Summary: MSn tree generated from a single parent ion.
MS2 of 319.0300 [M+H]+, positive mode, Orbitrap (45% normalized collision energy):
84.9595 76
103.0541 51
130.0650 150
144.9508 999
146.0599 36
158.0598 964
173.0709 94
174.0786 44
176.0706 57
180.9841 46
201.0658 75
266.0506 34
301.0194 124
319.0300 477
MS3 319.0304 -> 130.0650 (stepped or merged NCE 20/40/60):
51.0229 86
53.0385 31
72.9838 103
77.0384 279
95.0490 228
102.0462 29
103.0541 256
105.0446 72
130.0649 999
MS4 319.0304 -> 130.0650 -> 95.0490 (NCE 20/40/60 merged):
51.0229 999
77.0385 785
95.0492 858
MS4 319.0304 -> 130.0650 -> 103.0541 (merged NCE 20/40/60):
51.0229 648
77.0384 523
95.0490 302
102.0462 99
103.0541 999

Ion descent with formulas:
C15H12ClN2O2S+ -(C6H4ClNO2S)-> C9H8N+ -(CHN)-> C8H7+
1. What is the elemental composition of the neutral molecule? C15H11ClN2O2S
2. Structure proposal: O=C(NCc1cncc(-c2ccoc2)c1)c1ccc(Cl)s1
